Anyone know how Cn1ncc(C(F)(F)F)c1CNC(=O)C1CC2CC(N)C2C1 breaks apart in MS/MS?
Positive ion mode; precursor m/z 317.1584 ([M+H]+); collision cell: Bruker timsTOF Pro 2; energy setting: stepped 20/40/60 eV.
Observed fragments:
77.0397	37
91.0555	22
93.0700	66 "C7H9+"
113.0513	20 "C5H6FN2+"
121.0657	12 "C8H9O+"
140.0629	70
141.0462	27
160.0693	12
163.0481	100 "C6H6F3N2+"
257.1404	11 "C14H17N4O+"
280.1270	59 "C14H16F2N3O+"
300.1315	25 "C14H17F3N3O+"
Ion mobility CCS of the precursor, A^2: 190.6
